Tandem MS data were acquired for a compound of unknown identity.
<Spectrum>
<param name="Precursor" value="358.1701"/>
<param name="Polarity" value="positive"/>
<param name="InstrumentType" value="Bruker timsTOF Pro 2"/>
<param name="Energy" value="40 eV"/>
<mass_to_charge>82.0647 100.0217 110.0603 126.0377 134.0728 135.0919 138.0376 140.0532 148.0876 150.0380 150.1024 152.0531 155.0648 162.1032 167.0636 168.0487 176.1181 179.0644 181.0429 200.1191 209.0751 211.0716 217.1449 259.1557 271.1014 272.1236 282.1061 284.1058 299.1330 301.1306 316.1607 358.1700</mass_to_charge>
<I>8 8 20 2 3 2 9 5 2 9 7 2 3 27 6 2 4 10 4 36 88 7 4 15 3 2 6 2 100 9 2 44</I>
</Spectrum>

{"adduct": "[M+H]+", "formula": "C18H23N5OS", "name": "N-[3-(4-methyl-1,3-thiazol-2-yl)-1-(5,6,7,8-tetrahydroquinazolin-4-yl)pyrrolidin-3-yl]acetamide", "smiles": "s1cc(C)nc1C1(NC(C)=O)CCN(c2ncnc3c2CCCC3)C1"}
